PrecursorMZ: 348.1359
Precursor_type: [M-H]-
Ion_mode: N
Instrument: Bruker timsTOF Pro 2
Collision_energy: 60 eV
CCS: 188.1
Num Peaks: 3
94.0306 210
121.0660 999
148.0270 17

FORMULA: C20H19N3O3
SMILES: Cc1cccc(Oc2cc(CNC(=O)c3cc[nH]c(=O)c3)ccn2)c1C
NAME: N-{[2-(2,3-dimethylphenoxy)pyridin-4-yl]methyl}-2-oxo-1,2-dihydropyridine-4-carboxamide
